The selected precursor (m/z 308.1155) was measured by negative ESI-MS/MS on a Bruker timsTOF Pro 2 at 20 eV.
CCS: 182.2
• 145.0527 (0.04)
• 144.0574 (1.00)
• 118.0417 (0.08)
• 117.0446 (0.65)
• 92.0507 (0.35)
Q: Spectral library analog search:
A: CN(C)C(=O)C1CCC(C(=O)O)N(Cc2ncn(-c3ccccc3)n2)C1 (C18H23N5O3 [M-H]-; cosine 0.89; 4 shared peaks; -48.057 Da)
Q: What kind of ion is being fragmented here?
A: [M-H]-
Q: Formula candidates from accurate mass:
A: C16H15N5O2 (+0.7 ppm), C10H20ClF4N3O (-1.1 ppm), C10H17F2N5O4 (-6.7 ppm), C9H20FN7S2 (+7.2 ppm); 30 CHNOPSFCl formulas within 10 ppm
Q: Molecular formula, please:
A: C16H15N5O2
Q: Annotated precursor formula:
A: C16H14N5O2-
Q: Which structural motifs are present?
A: amide; methoxy; benzene ring; pyridine
Q: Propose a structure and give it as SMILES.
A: COc1ccc(CNC(=O)c2cnn(-c3ccccc3)n2)cn1
